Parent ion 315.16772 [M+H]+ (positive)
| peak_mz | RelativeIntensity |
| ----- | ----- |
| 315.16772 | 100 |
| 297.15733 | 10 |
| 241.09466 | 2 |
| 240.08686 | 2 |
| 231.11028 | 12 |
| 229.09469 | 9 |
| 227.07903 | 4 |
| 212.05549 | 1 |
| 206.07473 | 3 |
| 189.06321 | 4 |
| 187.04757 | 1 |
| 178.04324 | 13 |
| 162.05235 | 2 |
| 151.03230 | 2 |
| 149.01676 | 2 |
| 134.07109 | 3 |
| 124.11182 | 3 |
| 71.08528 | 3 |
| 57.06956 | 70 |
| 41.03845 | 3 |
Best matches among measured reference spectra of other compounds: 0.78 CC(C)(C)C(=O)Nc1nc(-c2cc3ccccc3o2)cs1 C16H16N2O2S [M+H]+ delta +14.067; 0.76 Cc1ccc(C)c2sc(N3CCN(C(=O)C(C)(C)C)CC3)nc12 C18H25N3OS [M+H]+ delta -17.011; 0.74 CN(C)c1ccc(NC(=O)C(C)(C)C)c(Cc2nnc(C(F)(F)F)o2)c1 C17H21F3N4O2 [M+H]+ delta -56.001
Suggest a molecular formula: C16H21F3N2O
Which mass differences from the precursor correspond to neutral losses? H2O (water) to 297.15733
List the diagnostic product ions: 57.06956 = butyl cation
Which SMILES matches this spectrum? CC(C)(C)C(=O)Nc1cc(C(F)(F)F)ccc1N1CCCC1
Which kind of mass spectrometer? Orbitrap ID-X, MSn scans merged into one pseudo-MS2
Which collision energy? stepped or merged NCE 20/30/40/45/60
